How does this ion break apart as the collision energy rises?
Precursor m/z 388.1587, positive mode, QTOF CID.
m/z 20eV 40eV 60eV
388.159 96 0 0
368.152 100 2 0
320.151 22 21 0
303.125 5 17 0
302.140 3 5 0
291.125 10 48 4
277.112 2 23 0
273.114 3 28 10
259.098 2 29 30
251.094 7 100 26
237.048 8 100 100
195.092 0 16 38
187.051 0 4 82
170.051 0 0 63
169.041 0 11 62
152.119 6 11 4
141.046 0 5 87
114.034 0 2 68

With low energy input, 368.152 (C19H19FN5O2+) is the prominent product ion; with high energy input, 237.048 (C11H7F2N2O2+) is.
1. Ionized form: [M+H]+
2. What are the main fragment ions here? 368.152 C19H19FN5O2+; 320.151 C18H18N5O+; 303.125 C18H15N4O+; 237.048 C11H7F2N2O2+; 187.051 C10H7N2O2+
3. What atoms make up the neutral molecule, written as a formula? C19H19F2N5O2
4. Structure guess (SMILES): Cn1cc(C2CCN(C(=O)c3c[nH]nc3-c3cccc(OC(F)F)c3)C2)cn1
